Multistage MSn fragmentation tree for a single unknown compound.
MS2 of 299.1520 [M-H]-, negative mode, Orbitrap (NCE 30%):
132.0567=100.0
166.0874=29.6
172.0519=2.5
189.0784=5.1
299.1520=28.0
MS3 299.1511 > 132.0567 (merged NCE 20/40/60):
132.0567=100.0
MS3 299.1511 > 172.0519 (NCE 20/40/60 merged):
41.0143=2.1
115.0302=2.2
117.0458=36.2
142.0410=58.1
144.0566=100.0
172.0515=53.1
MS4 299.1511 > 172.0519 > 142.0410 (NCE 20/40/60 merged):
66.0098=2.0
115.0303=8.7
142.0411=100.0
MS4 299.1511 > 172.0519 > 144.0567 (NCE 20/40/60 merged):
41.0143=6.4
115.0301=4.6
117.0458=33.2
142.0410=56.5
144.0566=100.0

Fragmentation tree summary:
C16H19N4O2- -(C9H13NO2)-> C7H6N3-
C16H19N4O2- -(C7H13NO)-> C9H6N3O- -(CH2O)-> C8H4N3-
C16H19N4O2- -(C7H13NO)-> C9H6N3O- -(CO)-> C8H6N3-
1. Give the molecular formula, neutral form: C16H20N4O2
2. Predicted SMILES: O=C(CNC(=O)C1CCCCC1)Nc1nc2ccccc2[nH]1
